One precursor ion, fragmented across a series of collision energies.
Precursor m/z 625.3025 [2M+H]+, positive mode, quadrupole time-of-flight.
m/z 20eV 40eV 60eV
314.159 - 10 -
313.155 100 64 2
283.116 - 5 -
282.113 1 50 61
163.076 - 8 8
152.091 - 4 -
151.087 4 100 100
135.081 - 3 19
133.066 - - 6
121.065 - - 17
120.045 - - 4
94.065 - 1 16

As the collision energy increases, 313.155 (C18H21N2O3+) gives way to 151.087 (C8H11N2O+) as the dominant ion.
FORMULA: C18H20N2O3
SMILES: CNC(=O)c1cccc(NC(=O)CCc2cccc(OC)c2)c1
